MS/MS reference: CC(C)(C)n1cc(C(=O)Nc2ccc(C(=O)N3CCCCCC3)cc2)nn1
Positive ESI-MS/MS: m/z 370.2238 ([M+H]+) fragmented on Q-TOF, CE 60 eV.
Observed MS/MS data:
90.034 [9]; 92.050 [13]; 102.034 [27]; 104.026 [20]; 104.050 [14]; 120.045 [39]; 121.031 [26]; 130.030 [91]; 131.061 [43]; 132.049 [17]; 146.025 [100]; 159.056 [26]; 203.131 [31]; 215.057 [13]; 229.134 [9]; 245.129 [15]
CCS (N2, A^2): 205.6
